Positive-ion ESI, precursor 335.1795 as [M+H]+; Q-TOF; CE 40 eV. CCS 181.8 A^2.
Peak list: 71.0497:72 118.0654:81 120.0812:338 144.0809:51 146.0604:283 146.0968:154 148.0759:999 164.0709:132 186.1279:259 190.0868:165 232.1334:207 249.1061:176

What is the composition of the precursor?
C18H27N2O2S+
Key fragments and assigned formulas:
249.1061 C13H17N2OS+; 232.1334 C14H18NO2+; 190.0868 C11H12NO2+; 186.1279 C13H16N+; 148.0759 C9H10NO+; 146.0968 C10H12N+; 146.0604 C9H8NO+; 120.0812 C8H10N+
Assign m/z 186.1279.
C13H16N+
Best-fit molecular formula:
C18H26N2O2S
Double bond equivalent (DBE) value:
7
Inferred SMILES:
Cc1ccc(C(=O)N2CCSCC2)cc1NCCC1CCCO1
